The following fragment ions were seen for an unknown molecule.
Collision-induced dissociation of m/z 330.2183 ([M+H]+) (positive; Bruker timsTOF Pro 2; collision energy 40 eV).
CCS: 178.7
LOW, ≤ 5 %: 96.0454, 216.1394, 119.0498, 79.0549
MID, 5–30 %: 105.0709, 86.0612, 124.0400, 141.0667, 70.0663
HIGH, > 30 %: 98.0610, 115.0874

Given [M+H]+, one obtains M = 330.2183 - 1.0073 = 329.2110 Da.
Considering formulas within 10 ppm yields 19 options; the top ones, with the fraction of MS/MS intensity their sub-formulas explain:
C16H28FN3O3 -1.4 ppm, 99%
C19H27N3O2 +2.1 ppm, 100%
C16H31N3O2S -8.1 ppm, 99%
Fragment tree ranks C19H27N3O2 first (+2.1 ppm, RDBE 8).
What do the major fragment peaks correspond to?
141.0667 C6H9N2O2+, loss of C13H19N
124.0400 C6H6NO2+, loss of C13H22N2
115.0874 C5H11N2O+, loss of C14H17NO
105.0709 C8H9+, loss of C11H19N3O2
98.0610 C5H8NO+, loss of C14H20N2O
86.0612 C4H8NO+, loss of C15H20N2O
70.0663 C4H8N+, loss of C15H20N2O2; pyrrolinium (proline/pyrrolidine immonium)
Fragment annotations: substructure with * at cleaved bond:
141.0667 *C(=O)N1CCC(C(N)=O)C1
124.0400 *C(=O)C1CCN(C(*)=O)C1
115.0874 *N1CCC(C(N)=O)C1
70.0663 *C1CCN(*)C1
Pretty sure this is Cc1cccc(C2(CNC(=O)N3CCC(C(N)=O)C3)CCCC2)c1 - formula checks out as C19H27N3O2.
